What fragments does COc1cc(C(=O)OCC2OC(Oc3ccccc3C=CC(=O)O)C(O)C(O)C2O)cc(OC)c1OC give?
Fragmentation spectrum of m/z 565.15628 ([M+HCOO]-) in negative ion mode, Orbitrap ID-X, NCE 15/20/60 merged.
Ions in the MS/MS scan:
* 119.05010 Th, 100
* 163.03995 Th, 99
* 519.14982 Th, 5
